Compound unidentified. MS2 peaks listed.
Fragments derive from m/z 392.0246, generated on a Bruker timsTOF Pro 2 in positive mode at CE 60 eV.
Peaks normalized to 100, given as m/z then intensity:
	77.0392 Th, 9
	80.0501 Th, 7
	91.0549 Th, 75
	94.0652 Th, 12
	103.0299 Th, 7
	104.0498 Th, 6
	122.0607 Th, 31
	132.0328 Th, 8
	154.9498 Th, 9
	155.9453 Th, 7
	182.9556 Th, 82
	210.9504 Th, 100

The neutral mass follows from [M+H]+ as 392.0246 - 1.0073 = 391.0173 Da.
Allowing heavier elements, C16H14BrN3O4 fits at +1.4 ppm (RDBE 11).
Peak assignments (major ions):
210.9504 C7H4BrN2O+, loss of C9H11NO3
154.9498 C6H4Br+, loss of C10H11N3O4
122.0607 C7H8NO+, loss of C9H7BrN2O3
94.0652 C6H8N+, loss of C10H7BrN2O4
91.0549 C7H7+, loss of C9H8BrN3O4
80.0501 C5H6N+, loss of C11H9BrN2O4
77.0392 C6H5+, loss of C10H10BrN3O4; phenyl
Explained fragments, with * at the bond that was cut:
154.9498 *c1ccc(*)c(Br)c1
122.0607 *Cc1cc(C2CC2)no1
Match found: C16H14BrN3O4 / COc1ccc(-c2noc(=O)n2Cc2cc(C3CC3)no2)cc1Br
